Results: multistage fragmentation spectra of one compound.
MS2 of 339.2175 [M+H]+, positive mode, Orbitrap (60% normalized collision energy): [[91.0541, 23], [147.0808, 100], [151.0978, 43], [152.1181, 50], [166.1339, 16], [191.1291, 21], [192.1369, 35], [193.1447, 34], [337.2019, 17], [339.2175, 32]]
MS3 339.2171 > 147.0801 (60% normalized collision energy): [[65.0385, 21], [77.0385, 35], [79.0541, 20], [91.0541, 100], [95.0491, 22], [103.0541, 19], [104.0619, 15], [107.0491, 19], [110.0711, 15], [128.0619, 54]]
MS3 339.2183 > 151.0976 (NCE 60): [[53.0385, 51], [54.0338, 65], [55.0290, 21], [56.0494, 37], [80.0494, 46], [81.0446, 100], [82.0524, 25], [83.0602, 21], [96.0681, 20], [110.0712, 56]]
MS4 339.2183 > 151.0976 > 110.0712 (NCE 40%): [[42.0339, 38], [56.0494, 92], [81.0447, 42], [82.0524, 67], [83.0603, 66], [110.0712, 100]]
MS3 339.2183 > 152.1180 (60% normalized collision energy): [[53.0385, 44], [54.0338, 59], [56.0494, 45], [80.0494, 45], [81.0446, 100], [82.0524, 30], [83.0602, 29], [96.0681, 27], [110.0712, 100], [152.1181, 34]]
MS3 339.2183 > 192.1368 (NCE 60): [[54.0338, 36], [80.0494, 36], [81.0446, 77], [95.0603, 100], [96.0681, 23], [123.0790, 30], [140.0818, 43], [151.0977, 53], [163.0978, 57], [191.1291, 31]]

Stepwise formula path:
C20H27N4O+ -(C10H16N4)-> C10H11O+
C20H27N4O+ -(C13H16O)-> C7H11N4+ -(C2H3N)-> C5H8N3+
C20H27N4O+ -(C12H13NO)-> C8H14N3+
C20H27N4O+ -(C10H11O)-> C10H16N4+
Which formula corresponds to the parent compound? C20H26N4O. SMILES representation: Cc1nc(N2CCCC2)nc(C)c1NC(=O)CCCc1ccccc1.
